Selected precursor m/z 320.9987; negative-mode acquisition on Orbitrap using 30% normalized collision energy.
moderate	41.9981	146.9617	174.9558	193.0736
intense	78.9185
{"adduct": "[M-H]-", "neutral_mass": "322.0065", "formula": "C12H11BrN4O2", "fragments": "78.9185 Br-; 41.9981 CNO-", "groups": "amide; furan; aryl bromide", "smiles": "O=C(NC1CN(c2cnccn2)C1)c1ccc(Br)o1"}
